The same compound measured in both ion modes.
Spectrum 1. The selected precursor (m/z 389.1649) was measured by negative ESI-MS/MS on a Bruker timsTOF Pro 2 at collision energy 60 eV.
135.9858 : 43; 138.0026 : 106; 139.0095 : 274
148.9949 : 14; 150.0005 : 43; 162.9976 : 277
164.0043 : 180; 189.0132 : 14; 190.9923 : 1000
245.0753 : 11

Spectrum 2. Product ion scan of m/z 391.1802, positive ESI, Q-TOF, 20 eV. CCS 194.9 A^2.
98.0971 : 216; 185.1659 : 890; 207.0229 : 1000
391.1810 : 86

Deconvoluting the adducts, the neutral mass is 390.1722 from 389.1649 as [M-H]-, 390.1729 from 391.1802 as [M+H]+.
formula	C19H26N4O3S
fragments	from the [M-H]- precursor, 190.9923 C8H3N2O2S-; 164.0043 C7H4N2OS-; 162.9976 C7H3N2OS-; 150.0005 C7H4NOS-
smiles	COc1cccc2sc(NC(=O)N3CCC(CN4CCOCC4)CC3)nc12
name	N-(4-methoxy-1,3-benzothiazol-2-yl)-4-[(morpholin-4-yl)methyl]piperidine-1-carboxamide
